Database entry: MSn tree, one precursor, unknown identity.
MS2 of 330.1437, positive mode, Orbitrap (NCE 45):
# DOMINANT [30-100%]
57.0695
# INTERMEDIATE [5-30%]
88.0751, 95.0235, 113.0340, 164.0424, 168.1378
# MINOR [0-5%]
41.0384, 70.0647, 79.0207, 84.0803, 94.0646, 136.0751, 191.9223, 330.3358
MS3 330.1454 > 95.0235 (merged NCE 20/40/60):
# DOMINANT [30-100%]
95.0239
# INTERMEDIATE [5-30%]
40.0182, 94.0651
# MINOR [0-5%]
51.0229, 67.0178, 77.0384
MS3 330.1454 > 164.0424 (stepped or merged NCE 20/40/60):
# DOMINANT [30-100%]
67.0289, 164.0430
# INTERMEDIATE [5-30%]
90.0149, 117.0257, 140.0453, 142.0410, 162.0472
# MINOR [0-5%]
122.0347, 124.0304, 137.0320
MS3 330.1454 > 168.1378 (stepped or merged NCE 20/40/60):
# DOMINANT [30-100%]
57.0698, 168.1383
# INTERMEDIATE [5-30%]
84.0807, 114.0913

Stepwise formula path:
C17H20N3O4+ -(C13H17NO3)-> C4H3N2O+
Q: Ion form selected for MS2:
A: [M+H]+
Q: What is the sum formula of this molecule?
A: C17H19N3O4
Q: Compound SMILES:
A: c1cc(C(=O)Nc2ccc(C(C)=O)cc2)nn1C(=O)OCC(C)C
